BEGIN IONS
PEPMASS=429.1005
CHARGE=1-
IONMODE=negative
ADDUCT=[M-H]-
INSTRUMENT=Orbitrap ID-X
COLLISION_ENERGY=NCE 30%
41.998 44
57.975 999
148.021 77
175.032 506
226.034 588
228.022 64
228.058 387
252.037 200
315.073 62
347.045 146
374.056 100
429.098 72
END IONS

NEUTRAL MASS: 430.1075
CANDIDATE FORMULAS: C21H17F3N4OS (+0.6 ppm), C13H22N2O14 (+1.6 ppm), C9H17F6N8O3P (+2.9 ppm), C19H24Cl2N2O5 (+3.6 ppm); 138 CHNOPSFCl formulas within 5 ppm
FORMULA: C21H17F3N4OS
PRECURSOR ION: C21H16F3N4OS-
DIAGNOSTIC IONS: 41.998 = cyanate
SMILES: CCc1nn2c(CNC(=O)c3ccc(C(F)(F)F)cc3)c(-c3ccccc3)nc2s1
NAME: N-({2-ETHYL-6-PHENYLIMIDAZO[2,1-B][1,3,4]THIADIAZOL-5-YL}METHYL)-4-(TRIFLUOROMETHYL)BENZAMIDE
